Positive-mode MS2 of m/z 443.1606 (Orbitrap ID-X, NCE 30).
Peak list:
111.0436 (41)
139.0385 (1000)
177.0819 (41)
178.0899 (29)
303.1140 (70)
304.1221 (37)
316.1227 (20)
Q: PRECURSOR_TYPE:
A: [M+H]+
Q: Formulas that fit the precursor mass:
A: C26H28ClFOS (0.0 ppm), C17H24FN6O5P (+0.8 ppm), C23H23FN2O6 (-1.6 ppm), C23H29ClF2O2S (-2.6 ppm), C21H31ClN2O2S2 (+4.0 ppm); 123 CHNOPSFCl formulas within 5 ppm
Q: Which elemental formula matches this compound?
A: C23H23FN2O6
Q: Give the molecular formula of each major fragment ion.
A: 304.1221 C16H17FN2O3+; 303.1140 C16H16FN2O3+; 177.0819 C10H10FN2+; 139.0385 C7H7O3+; 111.0436 C6H7O2+
Q: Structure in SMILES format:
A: COC(=O)c1ccc(COc2coc(CN3CCN(c4ccccc4F)CC3)cc2=O)o1
